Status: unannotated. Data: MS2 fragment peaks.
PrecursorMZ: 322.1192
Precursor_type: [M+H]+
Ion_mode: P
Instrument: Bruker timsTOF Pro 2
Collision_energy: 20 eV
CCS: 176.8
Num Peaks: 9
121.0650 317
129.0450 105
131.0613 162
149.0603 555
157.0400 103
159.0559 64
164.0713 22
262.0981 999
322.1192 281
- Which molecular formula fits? C18H15N3O3
- Note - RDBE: 13
- Groups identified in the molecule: ester, amide, methoxy, benzene ring
- Structural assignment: COC(=O)C(NC(=O)c1cnc2ccccc2n1)c1ccccc1
